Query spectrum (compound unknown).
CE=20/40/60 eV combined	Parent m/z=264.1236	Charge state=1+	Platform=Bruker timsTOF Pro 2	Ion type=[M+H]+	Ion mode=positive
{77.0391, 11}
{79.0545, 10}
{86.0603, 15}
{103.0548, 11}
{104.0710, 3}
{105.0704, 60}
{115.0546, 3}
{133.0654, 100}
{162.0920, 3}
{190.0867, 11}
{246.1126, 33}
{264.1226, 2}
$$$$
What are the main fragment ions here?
246.1126 C14H16NO3+; 190.0867 C11H12NO2+; 133.0654 C9H9O+; 105.0704 C8H9+; 86.0603 C4H8NO+
What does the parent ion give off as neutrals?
H2O (water) to 246.1126
Candidate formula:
C14H17NO4
functional_groups:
carboxylic acid, amide, benzene ring
What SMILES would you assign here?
CC(CNC(=O)C1CCOc2ccccc21)C(=O)O
